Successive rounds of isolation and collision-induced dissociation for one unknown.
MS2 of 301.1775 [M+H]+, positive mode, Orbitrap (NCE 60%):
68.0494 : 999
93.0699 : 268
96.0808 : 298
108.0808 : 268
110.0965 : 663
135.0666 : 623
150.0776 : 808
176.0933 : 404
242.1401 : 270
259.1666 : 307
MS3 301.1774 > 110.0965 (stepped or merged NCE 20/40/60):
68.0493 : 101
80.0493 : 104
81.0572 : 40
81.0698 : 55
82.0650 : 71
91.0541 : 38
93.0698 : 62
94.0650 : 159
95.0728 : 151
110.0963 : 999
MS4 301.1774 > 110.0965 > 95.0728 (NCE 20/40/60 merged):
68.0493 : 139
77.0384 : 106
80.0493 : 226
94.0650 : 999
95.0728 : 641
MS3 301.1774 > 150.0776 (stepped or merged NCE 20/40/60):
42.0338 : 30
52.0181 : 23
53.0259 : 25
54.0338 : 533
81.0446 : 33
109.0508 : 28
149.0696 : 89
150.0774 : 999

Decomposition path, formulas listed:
C15H21N6O+ -(C8H9N5O)-> C7H12N+ -(CH3)-> C6H9N+
C15H21N6O+ -(C9H13NO)-> C6H8N5+
Formula	C15H20N6O
Smiles	CC(=O)N1CC2CC(C)N(c3ccc4nnc(C)n4n3)C2C1
Name	1-(2-methyl-1-{3-methyl-[1,2,4]triazolo[4,3-b]pyridazin-6-yl}-octahydropyrrolo[2,3-c]pyrrol-5-yl)ethan-1-one
